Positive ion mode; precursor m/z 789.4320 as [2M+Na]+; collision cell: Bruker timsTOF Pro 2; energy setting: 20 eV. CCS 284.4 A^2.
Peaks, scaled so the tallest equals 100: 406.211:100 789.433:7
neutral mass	383.2209
formula	C22H29N3O3
fragments	406.211 C22H29N3NaO3+
